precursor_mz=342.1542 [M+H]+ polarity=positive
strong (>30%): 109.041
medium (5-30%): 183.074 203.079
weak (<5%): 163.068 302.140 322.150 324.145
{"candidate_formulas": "C17H22ClF2N3 (-0.3 ppm), C15H18F3N5O (+1.7 ppm), C13H23F3N3O2P (-3.2 ppm), C17H19N5O3 (-5.5 ppm); 43 CHNOPSFCl formulas within 10 ppm", "formula": "C15H18F3N5O", "precursor_ion": "C15H19F3N5O+", "fragments": "203.079 C9H10F3N2+, 109.041 C5H5N2O+", "smiles": "CN(CC1CCc2nc(C(F)(F)F)cn2C1)C(=O)c1cnn(C)c1", "instrument": "Bruker timsTOF Pro 2", "collision_energy": "40 eV", "ccs": "174.8"}
